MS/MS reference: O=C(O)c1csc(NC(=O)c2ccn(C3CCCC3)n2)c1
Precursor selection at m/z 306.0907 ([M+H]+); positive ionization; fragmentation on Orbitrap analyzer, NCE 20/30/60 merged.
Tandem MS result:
strong (>30%): 95.0237 113.0342 181.0971
medium (5-30%): 69.0696 126.0007 163.0865 165.1021 194.1286 206.0924
weak (<5%): 94.0648 98.0055 122.0597 151.0862
